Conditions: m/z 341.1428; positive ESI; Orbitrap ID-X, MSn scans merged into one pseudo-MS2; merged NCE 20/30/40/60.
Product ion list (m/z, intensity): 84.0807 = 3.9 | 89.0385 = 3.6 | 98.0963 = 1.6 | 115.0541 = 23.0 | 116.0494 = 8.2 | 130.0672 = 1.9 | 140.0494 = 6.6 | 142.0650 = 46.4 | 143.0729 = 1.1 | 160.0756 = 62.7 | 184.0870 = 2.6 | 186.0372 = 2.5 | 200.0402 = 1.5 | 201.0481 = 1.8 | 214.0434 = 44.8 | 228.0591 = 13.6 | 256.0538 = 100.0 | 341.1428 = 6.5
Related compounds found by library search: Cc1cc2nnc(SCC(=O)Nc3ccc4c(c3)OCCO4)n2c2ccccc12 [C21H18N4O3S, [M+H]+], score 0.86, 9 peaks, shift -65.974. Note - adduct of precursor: [M+H]+. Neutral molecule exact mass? 340.1358. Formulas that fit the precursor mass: C18H20N4OS (-0.8 ppm), C17H24O5S (+3.2 ppm), C9H20F4N4O5 (-4.3 ppm), C11H22F5N2O2P (+4.8 ppm), C10H19ClF2N8O (+4.9 ppm); 31 CHNOPSFCl formulas within 5 ppm. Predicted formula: C18H20N4OS. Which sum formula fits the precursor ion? C18H21N4OS+. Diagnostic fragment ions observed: 84.0807 = tetrahydropyridinium (piperidine type). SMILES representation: Cc1cc2nnc(SCC(=O)N3CCCCC3)n2c2ccccc12.
